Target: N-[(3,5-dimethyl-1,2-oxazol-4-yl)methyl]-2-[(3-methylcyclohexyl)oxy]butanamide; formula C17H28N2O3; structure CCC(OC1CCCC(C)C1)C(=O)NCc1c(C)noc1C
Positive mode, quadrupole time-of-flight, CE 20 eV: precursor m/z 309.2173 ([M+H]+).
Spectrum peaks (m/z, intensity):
97.102 <7>
98.060 <51>
104.071 <3>
110.061 <14>
116.071 <4>
213.124 <45>
309.218 <100>
Collision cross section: 183.7
